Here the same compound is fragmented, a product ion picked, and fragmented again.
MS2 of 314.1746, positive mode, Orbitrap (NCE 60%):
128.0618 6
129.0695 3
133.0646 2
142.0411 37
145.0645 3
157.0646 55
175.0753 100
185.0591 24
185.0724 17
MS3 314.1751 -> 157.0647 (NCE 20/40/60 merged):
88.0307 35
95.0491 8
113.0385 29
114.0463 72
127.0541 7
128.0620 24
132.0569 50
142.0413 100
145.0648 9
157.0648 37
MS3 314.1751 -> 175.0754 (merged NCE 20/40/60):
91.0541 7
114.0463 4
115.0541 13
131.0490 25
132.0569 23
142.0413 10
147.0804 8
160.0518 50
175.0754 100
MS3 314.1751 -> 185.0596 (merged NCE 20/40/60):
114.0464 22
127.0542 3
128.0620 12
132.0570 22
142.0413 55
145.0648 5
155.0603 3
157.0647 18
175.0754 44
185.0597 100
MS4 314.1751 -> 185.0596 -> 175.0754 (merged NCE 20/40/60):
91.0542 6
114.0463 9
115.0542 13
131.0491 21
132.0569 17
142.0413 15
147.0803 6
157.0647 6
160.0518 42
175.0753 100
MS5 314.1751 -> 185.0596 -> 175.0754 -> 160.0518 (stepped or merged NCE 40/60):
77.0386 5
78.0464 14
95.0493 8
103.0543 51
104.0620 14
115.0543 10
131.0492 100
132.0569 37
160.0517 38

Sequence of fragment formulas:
C19H24NO3+ -(C8H15NO2)-> C11H9O+
C19H24NO3+ -(C7H15NO)-> C12H9O2+
1. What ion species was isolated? [M+H]+
2. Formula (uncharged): C19H23NO3
3. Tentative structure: COCC1CCN(C(=O)c2ccc3ccc(OC)cc3c2)CC1
